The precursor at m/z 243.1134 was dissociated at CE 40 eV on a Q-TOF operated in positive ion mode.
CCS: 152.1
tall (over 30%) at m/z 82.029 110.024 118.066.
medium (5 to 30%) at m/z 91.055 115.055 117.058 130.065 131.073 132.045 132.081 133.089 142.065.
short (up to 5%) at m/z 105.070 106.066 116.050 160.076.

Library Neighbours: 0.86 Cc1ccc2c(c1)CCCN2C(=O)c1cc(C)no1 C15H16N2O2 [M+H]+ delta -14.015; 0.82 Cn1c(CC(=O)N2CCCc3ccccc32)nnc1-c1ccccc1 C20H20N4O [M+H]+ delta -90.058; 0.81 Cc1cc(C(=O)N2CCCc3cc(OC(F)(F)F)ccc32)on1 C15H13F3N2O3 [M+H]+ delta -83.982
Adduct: [M+H]+
Formula: C14H14N2O2
Precursor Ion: C14H15N2O2+
Fragments: 118.066 C8H8N+; 110.024 C5H4NO2+; 82.029 C4H4NO+
Diagnostic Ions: 91.055 = benzyl/tropylium
Smiles: Cc1cc(C(=O)N2c3ccccc3CC2C)on1
